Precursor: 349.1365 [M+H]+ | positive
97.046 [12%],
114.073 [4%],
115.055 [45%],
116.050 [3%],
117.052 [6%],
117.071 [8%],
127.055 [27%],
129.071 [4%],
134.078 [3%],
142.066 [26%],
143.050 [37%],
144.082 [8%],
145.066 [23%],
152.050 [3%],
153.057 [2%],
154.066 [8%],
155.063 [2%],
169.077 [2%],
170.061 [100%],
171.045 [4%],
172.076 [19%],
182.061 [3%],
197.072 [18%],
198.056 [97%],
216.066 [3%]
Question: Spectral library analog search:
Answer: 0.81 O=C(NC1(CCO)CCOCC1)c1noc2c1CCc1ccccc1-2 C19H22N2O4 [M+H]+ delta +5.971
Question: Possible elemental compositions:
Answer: C18H18F2N2O3 (+1.9 ppm), C10H23ClF2N6OS (-5.3 ppm), C13H27ClF2N2S2 (+5.7 ppm), C13H24F3O5P (-6.1 ppm); 84 CHNOPSFCl formulas within 10 ppm
Question: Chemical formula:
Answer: C18H18F2N2O3
Question: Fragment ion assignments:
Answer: 197.072 C9H10FN2O2+, 154.066 C11H8N+, 145.066 C7H10FO2+, 143.050 C7H8FO2+, 142.066 C7H9FNO+, 117.071 C6H10FO+, 115.055 C6H8FO+, 97.046 C3H7F2O+
Question: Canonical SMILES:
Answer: O=C(NC1CCCC(F)(F)C1O)c1noc2c1CCc1ccccc1-2
Question: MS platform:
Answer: Bruker timsTOF Pro 2
Question: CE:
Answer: 40 eV
Question: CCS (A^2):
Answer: 180.1
